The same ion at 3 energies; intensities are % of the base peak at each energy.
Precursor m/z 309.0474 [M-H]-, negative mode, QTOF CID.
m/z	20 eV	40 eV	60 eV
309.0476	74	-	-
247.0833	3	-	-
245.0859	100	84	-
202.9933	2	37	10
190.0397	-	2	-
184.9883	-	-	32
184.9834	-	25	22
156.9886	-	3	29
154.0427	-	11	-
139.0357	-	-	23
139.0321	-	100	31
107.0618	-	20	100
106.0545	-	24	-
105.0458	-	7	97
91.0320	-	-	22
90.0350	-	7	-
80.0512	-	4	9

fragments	202.9933 C8H8ClO2S-, 184.9834 C8H6ClOS-, 156.9886 C7H6ClS-, 139.0321 C8H8Cl-, 107.0618 C6H7N2-, 106.0545 C6H6N2-, 105.0458 C6H5N2-
formula	C14H15ClN2O2S
smiles	Cc1cc(S(=O)(=O)Nc2ncccc2C)c(C)cc1Cl
name	4-chloro-2,5-dimethyl-N-(3-methylpyridin-2-yl)benzene-1-sulfonamide
